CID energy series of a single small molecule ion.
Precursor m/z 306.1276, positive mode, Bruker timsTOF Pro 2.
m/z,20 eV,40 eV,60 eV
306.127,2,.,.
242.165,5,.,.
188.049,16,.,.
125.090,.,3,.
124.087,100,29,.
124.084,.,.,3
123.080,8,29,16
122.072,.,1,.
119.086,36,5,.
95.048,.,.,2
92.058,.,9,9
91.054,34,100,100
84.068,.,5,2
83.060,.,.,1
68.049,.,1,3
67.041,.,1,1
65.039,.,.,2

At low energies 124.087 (C6H10N3+) dominates the spectrum; 91.054 (C7H7+) does so at high energies.
{"adduct": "[M+H]+", "formula": "C15H19N3O2S", "smiles": "CCC(c1ccccc1)S(=O)(=O)Cc1nc(C2CC2)n[nH]1"}
